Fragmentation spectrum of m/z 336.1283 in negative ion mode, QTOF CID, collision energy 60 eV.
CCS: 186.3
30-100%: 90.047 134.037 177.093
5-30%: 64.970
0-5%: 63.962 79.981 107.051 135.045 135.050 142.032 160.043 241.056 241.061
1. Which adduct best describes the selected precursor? [M-H]-
2. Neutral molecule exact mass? 337.1348
3. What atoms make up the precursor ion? C17H22NO4S-
4. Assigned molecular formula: C17H23NO4S
5. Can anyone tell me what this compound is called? propan-2-yl 5-{[(cyclopent-2-en-1-yl)methyl]sulfamoyl}-2-methylbenzoate
6. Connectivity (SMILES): Cc1ccc(S(=O)(=O)NCC2C=CCC2)cc1C(=O)OC(C)C
